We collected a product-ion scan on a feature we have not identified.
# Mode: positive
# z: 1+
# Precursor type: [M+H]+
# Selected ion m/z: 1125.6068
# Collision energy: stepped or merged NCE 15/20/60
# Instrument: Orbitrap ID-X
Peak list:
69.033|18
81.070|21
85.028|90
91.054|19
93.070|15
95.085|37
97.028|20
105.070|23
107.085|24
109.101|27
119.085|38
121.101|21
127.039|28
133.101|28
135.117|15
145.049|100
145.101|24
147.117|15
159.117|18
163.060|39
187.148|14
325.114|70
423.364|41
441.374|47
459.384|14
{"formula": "C54H92O24", "smiles": "CC(CCC(OC1OC(COC2OC(CO)C(O)C(O)C2O)C(O)C(O)C1O)C(C)(C)O)C1CCC2(C)C3CC=C4C(CCC(OC5OC(COC6OC(CO)C(O)C(O)C6O)C(O)C(O)C5O)C4(C)C)C3(C)C(O)CC12C", "name": "Mogroside IV-A", "main_family": "Cucurbitaceae"}
